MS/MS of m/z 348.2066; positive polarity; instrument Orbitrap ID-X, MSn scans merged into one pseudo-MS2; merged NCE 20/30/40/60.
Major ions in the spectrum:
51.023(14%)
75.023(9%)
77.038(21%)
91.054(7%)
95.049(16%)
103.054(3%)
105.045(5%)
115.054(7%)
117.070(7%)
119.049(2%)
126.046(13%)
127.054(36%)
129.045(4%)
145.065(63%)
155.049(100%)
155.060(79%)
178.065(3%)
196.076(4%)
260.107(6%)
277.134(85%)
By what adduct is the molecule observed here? [M+H]+. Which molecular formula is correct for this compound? C22H25N3O. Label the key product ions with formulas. 277.134 C18H17N2O+, 155.049 C11H7O+, 127.054 C10H7+. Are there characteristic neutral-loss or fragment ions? 77.038 = phenyl. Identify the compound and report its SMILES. Cn1cccc1C(CNC(=O)c1ccc2ccccc2c1)N1CCCC1.
